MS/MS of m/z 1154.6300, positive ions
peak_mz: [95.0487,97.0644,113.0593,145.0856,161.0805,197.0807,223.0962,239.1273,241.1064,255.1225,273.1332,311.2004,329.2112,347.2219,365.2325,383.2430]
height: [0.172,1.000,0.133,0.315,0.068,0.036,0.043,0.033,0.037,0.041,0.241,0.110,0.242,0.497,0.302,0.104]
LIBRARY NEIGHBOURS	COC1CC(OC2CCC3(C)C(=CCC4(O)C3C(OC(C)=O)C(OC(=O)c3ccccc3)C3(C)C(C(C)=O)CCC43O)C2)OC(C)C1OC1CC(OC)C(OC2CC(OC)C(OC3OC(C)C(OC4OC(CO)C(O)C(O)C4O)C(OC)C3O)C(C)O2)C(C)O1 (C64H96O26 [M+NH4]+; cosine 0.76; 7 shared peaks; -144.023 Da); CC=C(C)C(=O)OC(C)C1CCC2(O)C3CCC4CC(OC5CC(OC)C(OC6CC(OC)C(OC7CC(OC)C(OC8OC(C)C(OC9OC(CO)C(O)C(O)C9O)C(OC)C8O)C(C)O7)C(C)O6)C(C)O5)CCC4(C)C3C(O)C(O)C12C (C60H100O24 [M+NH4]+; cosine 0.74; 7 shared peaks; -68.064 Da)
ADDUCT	[M+NH4]+
FORMULA	C55H92O24
FRAGMENTS	383.2430 C21H35O6+, 365.2325 C21H33O5+, 347.2219 C21H31O4+, 329.2112 C21H29O3+, 255.1225 C13H19O5+, 241.1064 C12H17O5+, 239.1273 C13H19O4+, 223.0962 C12H15O4+
NP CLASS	Terpenoids > Steroids
SMILES	COC1CC(OC2CCC3(C)C(=CCC4(O)C3C(O)C(O)C3(C)C(C(C)O)CCC43O)C2)OC(C)C1OC1CC(OC)C(OC2CC(OC)C(OC3OC(C)C(OC4OC(CO)C(O)C(O)C4O)C(OC)C3O)C(C)O2)C(C)O1
REPORTED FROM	Hoya carnosa
INSTRUMENT	Orbitrap ID-X
COLLISION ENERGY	20% (normalized)
